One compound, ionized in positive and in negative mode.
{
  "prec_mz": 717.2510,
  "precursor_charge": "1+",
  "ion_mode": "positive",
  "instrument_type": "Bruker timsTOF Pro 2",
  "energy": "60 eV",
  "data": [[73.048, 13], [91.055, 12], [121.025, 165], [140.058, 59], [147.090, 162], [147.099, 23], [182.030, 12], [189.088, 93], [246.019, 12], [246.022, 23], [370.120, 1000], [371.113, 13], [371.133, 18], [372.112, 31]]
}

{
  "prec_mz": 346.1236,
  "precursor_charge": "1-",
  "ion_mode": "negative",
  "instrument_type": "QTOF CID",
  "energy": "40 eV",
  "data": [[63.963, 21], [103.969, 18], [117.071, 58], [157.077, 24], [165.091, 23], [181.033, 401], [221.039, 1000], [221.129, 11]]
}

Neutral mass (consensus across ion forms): 347.1309 from 717.2510 as [2M+Na]+, 347.1309 from 346.1236 as [M-H]-
Formula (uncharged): C17H21N3O3S. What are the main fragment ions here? from the [2M+Na]+ precursor, 370.120 C17H21N3NaO3S+; 147.090 C7H12N2Na+. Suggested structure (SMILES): O=S(=O)(Nc1nnc(CC2CCCC2)o1)c1ccc2c(c1)CCC2.
